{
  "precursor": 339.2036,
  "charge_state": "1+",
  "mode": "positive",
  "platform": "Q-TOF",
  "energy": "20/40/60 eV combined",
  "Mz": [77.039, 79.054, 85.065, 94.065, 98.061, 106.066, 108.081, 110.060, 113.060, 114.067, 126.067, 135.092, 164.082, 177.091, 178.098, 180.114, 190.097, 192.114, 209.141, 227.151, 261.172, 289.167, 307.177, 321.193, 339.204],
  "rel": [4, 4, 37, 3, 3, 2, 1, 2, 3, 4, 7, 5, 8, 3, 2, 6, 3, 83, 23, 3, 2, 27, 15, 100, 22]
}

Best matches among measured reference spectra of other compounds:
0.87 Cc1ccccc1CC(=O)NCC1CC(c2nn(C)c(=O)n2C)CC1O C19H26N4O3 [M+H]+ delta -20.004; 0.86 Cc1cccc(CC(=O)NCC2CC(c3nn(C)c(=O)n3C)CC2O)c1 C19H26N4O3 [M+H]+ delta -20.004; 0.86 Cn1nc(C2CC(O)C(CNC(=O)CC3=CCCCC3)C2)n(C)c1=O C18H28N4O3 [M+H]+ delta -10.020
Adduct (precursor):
[M+H]+
So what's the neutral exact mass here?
338.1954
Candidate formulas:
C13H27FN4O5 (-0.7 ppm), C16H26N4O4 (+2.7 ppm), C15H30O8 (+6.7 ppm), C17H27FN4S (+6.7 ppm); 27 CHNOPSFCl formulas within 10 ppm
Predicted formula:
C16H26N4O4
Precursor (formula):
C16H27N4O4+
Fragment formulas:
321.193 C16H25N4O3+; 192.114 C10H14N3O+; 85.065 C5H9O+
Functional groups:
amide; alcohol; methoxy
Deduced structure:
COC1(C(=O)NCC2CC(c3nn(C)c(=O)n3C)CC2O)CCC1
